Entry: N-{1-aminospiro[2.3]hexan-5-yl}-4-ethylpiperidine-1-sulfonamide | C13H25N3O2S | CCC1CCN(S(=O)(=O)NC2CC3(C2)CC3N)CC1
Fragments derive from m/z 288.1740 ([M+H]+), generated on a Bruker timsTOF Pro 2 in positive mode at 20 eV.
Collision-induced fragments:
79.0545 113, 96.0814 474, 112.1129 137, 114.1284 999, 175.0538 159
259.1470 430, 273.1624 112, 288.1741 892
Ion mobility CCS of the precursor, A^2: 170.0
